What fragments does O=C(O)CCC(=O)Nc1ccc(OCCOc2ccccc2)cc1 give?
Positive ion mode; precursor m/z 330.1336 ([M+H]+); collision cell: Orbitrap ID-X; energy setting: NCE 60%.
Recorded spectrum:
major [30-100%]: 91.0539 [C7H7+]	93.0696 [C7H9+]	95.0489 [C6H7O+]	103.0539 [C8H7+]	108.0441 [C6H6NO+]. moderate [5-30%]: 55.0177 [C3H3O+]	121.0646 [C8H9O+].
